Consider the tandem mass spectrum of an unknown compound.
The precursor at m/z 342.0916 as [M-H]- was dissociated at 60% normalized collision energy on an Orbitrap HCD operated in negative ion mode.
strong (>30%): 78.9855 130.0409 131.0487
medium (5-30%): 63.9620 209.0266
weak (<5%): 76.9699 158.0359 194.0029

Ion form [M-H]-; neutral M computed as 342.0916 + 1.0073 = 343.0989.
The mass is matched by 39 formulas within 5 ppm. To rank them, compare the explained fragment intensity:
C17H17N3O3S -0.5 ppm, 100%
C11H18N7O2PS +2.5 ppm, 100%
C14H18FN3O4S -3.9 ppm, 100%
Coverage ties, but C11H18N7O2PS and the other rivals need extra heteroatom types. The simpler C17H17N3O3S is right (-0.5 ppm; RDBE 11).
Fragments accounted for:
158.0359 C8H4N3O-, loss of C9H12O2S
131.0487 C7H5N3-, loss of C10H11O3S
130.0409 C7H4N3-, loss of C10H12O3S
78.9855 CH3O2S-, loss of C16H13N3O
63.9620 O2S-, loss of C17H16N3O
Substructures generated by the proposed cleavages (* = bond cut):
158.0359 *Nc1ccc(-c2noc(*)n2)cc1
78.9855 *S(C)(=O)=O
Hence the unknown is c1ccccc1C(C)c1nc(-c2ccc(NS(C)(=O)=O)cc2)no1, corresponding to C17H17N3O3S.
A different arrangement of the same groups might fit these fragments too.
